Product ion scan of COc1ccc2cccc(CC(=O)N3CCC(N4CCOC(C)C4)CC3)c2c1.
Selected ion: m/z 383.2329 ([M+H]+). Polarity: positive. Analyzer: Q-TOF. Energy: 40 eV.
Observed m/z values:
84.081 684 = C5H10N+
102.092 114 = C5H12NO+
114.092 25 = C6H12NO+
171.081 999 = C12H11O+
183.082 29 = C13H11O+
185.166 81 = C10H21N2O+
212.108 149 = C14H14NO+
240.101 32 = C15H14NO2+
282.150 30 = C18H20NO2+
383.235 32 = C23H31N2O3+
CCS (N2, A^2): 181.8
